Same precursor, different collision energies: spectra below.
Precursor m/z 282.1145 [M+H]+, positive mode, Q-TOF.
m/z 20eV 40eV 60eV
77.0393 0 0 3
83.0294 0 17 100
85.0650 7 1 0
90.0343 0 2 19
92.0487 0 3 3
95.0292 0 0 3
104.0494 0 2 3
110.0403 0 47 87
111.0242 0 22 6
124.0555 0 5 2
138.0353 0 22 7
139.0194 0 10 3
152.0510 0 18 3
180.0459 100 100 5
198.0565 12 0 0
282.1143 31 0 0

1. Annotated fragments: 198.0565 C9H9FNO3+, 180.0459 C9H7FNO2+, 152.0510 C8H7FNO+, 138.0353 C7H5FNO+, 111.0242 C6H4FO+, 110.0403 C6H5FN+, 90.0343 C6H4N+
2. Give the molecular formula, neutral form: C14H16FNO4
3. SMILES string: CC(=O)Nc1ccc(F)c(C(=O)OCC2(C)COC2)c1
